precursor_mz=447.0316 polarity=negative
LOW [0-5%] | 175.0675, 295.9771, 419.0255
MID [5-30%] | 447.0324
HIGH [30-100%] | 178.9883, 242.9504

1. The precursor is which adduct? [M-H]-
2. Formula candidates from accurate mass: C17H13ClF4N4O2S (+1.1 ppm), C13H11F6N4O5P (+3.9 ppm), C11H15ClF6N4O4S (-4.0 ppm), C24H17O3PS2 (+7.1 ppm), C26H15Cl2FO2 (-9.9 ppm); 420 CHNOPSFCl formulas within 10 ppm
3. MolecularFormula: C17H13ClF4N4O2S
4. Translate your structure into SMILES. Cc1c(NS(=O)(=O)c2ccc(Cl)cc2C(F)(F)F)nnn1Cc1ccccc1F
5. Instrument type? Bruker timsTOF Pro 2
6. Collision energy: stepped 20/40/60 eV
7. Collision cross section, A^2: 192.5
